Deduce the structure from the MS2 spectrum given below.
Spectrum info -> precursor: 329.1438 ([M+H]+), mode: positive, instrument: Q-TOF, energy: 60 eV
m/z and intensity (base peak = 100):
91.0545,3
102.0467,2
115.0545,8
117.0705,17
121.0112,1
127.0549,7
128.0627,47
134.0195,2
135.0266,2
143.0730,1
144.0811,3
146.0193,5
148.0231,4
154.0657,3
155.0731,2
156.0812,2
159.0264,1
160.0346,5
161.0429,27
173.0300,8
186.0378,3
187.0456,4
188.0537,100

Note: [M+H]+ assumed; M = 329.1438 - 1.0073 = 328.1365 Da.
With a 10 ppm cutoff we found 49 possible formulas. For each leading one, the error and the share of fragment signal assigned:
C14H21FN4O2S -1.2 ppm, 97%
C11H19F3N4O4 +2.1 ppm, 80%
C17H20N4OS +2.3 ppm, 98%
C15H25N2O2PS -2.8 ppm, 96%
C10H17FN10S +7.0 ppm, 98%
No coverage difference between C17H20N4OS and C10H17FN10S was observed; formula = C17H20N4OS (+2.3 ppm, RDBE 10).
Fragment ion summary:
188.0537 C11H10NS+, loss of C6H11N3O
187.0456 C11H9NS+, loss of C6H12N3O
173.0300 C10H7NS+, loss of C7H14N3O
128.0627 C10H8+, loss of C7H13N4OS
127.0549 C10H7+, loss of C7H14N4OS
117.0705 C9H9+, loss of C8H12N4OS
115.0545 C9H7+, loss of C8H14N4OS
91.0545 C7H7+, loss of C10H14N4OS; benzyl/tropylium
Which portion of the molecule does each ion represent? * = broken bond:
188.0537 *Cc1ccc(-c2scnc2C)cc1
187.0456 *Cc1ccc(-c2scnc2C)cc1
173.0300 *c1ccc(-c2scnc2C)cc1
91.0545 *Cc1ccc(*)cc1
Match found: C17H20N4OS / Cc1ncsc1-c1ccc(CN2CC(N3CCNC3=O)C2)cc1
